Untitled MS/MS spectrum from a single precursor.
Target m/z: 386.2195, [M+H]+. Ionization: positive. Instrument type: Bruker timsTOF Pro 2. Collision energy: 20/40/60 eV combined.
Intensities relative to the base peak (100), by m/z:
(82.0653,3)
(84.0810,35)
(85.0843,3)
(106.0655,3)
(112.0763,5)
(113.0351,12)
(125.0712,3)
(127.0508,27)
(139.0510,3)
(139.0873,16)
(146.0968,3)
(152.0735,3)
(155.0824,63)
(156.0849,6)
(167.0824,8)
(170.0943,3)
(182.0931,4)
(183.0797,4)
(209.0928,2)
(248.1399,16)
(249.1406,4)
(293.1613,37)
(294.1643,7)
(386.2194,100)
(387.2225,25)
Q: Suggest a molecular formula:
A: C20H27N5O3
Q: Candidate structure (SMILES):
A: C(=O)(NCCc1nc(C(C)C)no1)N(C)C1CCCN(c2ccccc2)C1=O
